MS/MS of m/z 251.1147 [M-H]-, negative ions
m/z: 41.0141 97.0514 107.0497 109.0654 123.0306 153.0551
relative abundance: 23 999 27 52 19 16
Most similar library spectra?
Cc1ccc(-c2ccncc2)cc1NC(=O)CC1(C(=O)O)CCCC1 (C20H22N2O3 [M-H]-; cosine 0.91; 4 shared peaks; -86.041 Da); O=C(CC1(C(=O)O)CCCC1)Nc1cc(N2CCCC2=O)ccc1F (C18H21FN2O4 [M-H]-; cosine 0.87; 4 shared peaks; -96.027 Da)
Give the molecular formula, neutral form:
C11H16N4O3
What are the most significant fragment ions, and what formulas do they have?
109.0654 C7H9O-, 97.0514 C3H5N4-
Best-matching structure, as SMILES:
Cc1nc(NC(=O)C2CCCC(C(=O)O)C2)n[nH]1
Instrument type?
Orbitrap ID-X
CE:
NCE 60
